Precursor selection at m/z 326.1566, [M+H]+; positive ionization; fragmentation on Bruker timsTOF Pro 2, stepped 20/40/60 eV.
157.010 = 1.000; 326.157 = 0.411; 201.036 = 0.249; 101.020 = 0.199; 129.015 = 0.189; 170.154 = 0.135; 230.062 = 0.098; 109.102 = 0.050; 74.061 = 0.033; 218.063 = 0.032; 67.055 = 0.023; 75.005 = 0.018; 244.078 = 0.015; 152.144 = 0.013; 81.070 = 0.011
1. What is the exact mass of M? 325.1489
2. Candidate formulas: C17H21F2NO3 (+1.1 ppm), C7H19F4N7O3 (+2.4 ppm), C15H20F5NO (+8.7 ppm); 33 CHNOPSFCl formulas within 10 ppm
3. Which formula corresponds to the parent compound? C17H21F2NO3
4. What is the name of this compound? 4-(2-cyclohexylmorpholine-4-carbonyl)-2,6-difluorophenol
5. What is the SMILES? O=C(c1cc(F)c(O)c(F)c1)N1CCOC(C2CCCCC2)C1
